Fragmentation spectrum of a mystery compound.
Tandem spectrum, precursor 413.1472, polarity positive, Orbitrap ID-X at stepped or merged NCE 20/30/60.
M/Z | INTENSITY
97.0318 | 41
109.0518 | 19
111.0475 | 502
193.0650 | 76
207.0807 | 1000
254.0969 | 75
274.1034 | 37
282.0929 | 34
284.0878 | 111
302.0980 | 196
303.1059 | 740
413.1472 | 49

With [M+H]+ as the ion type, we get M = 413.1472 - 1.0073 = 412.1399.
Elemental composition C26H18F2N2O (+2.9 ppm, RDBE 18), picked from 93 formulas within 5 ppm.
Product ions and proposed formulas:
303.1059 C20H14FNO+, loss of C6H5FN
302.0980 C20H13FNO+, loss of C6H6FN
254.0969 C19H12N+, loss of C7H7F2NO
207.0807 C15H11O+, loss of C11H8F2N2
193.0650 C14H9O+, loss of C12H10F2N2
111.0475 C6H6FN+, loss of C20H13FNO
97.0318 C5H4FN+, loss of C21H15FNO
Fragment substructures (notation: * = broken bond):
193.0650 *C1(*)c2ccccc2C(=O)c2ccccc21
What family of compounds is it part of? Anthracenes
Taken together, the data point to O=C1c2ccccc2C(Cc2ccnc(F)c2)(Cc2ccnc(F)c2)c2ccccc21 (C26H18F2N2O).
